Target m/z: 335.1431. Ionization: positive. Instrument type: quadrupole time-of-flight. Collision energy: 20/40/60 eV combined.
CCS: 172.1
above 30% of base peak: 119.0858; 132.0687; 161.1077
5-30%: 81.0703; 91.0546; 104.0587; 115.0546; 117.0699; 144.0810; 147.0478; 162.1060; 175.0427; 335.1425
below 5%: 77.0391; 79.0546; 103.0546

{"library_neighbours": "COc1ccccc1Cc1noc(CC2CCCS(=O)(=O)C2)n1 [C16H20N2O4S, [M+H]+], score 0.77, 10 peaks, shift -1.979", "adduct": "[M+H]+", "candidate_formulas": "C17H22N2O3S (+2.1 ppm), C15H24F2N2S2 (+2.8 ppm), C11H23N6O2PS (+5.2 ppm), C10H19FN8O2S (+6.7 ppm); 63 CHNOPSFCl formulas within 10 ppm", "formula": "C17H22N2O3S", "fragments": "161.1077 C10H13N2+, 147.0478 C6H11O2S+, 132.0687 C8H8N2+, 119.0858 C9H11+, 117.0699 C9H9+, 91.0546 C7H7+, 81.0703 C6H9+, 79.0546 C6H7+", "smiles": "CCc1ccccc1Cc1noc(CC2CCCS(=O)(=O)C2)n1"}
